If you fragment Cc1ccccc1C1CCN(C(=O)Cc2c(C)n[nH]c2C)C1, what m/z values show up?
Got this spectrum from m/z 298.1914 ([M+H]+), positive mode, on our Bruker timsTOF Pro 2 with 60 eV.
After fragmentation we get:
mass_to_charge 68.0497, height 13, ann C4H6N+
mass_to_charge 82.0650, height 2, ann C5H8N+
mass_to_charge 91.0550, height 6, ann C7H7+
mass_to_charge 103.0547, height 2, ann C8H7+
mass_to_charge 105.0702, height 13, ann C8H9+
mass_to_charge 109.0767, height 100, ann C6H9N2+
mass_to_charge 115.0552, height 11, ann C9H7+
mass_to_charge 117.0696, height 3, ann C9H9+
mass_to_charge 128.0630, height 3, ann C10H8+
mass_to_charge 129.0703, height 7, ann C10H9+
mass_to_charge 130.0780, height 7, ann C10H10+
mass_to_charge 137.0711, height 4, ann C7H9N2O+
